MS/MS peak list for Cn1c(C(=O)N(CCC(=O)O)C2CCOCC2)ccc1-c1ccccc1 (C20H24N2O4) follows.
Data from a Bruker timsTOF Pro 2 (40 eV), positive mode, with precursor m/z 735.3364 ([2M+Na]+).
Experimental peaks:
178.0846 10
222.0742 3
224.0677 2
379.1637 100
